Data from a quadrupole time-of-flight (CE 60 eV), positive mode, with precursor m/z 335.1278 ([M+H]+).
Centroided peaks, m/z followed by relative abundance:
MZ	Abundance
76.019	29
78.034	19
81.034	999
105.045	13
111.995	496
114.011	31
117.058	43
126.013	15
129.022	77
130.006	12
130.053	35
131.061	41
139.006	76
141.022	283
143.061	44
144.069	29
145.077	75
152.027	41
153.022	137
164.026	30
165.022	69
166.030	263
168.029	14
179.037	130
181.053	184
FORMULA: C16H19ClN4O2
GROUPS: aniline nitrogen; urea; pyridine; pyrrolidine; furan; aryl chloride
SMILES: CN(Cc1ccco1)C(=O)NC1CCN(c2ncccc2Cl)C1
